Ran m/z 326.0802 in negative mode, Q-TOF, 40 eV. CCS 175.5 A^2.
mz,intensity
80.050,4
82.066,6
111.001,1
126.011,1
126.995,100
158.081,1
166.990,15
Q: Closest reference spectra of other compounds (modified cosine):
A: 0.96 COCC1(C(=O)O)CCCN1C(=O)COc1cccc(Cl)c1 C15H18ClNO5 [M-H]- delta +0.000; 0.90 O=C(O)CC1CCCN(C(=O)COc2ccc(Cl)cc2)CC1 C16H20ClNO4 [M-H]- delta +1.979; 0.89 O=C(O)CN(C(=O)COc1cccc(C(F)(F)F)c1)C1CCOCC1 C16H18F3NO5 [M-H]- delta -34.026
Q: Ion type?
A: [M-H]-
Q: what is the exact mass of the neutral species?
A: 327.0874
Q: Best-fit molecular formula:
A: C15H18ClNO5
Q: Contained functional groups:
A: carboxylic acid; amide; methoxy; benzene ring; pyrrolidine; aryl chloride
Q: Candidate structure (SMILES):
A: COCC1(C(=O)O)CCCN1C(=O)COc1ccc(Cl)cc1
